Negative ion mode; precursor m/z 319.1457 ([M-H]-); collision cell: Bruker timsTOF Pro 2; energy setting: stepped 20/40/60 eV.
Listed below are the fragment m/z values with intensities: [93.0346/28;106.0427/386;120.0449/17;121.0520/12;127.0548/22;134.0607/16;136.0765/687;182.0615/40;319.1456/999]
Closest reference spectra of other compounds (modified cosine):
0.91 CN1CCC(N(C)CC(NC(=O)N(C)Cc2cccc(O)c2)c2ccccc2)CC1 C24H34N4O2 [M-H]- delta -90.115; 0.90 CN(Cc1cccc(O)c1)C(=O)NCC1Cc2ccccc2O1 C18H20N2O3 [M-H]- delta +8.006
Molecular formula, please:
C20H20N2O2
Determine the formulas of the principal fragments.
182.0615 C12H8NO-, 136.0765 C8H10NO-, 106.0427 C7H6O-
Which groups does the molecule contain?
phenol; urea; benzene ring
What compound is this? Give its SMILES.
CN(Cc1cccc(O)c1)C(=O)NCc1cccc2ccccc12
Any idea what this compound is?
3-[(3-hydroxyphenyl)methyl]-3-methyl-1-[(naphthalen-1-yl)methyl]urea
